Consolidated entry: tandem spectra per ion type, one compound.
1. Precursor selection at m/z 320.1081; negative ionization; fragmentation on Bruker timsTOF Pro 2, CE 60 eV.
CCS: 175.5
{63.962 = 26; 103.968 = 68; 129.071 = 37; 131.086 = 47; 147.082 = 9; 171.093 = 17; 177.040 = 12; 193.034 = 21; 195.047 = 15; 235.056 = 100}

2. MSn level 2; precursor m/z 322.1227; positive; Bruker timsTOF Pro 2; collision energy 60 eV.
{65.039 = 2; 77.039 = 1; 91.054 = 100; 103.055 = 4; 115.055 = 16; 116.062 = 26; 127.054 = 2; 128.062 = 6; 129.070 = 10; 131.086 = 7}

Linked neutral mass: 321.1154 from 320.1081 as [M-H]-; 321.1154 from 322.1227 as [M+H]+
Q: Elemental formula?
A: C15H19N3O3S
Q: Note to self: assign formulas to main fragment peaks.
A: from the [M-H]- precursor, 195.047 C10H11O2S-; 193.034 C10H9O2S-; 131.086 C10H11-; 129.071 C10H9-; 63.962 O2S-
Q: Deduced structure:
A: c1(CCC)nnc(NS(=O)(=O)c2cccc3c2CCCC3)o1
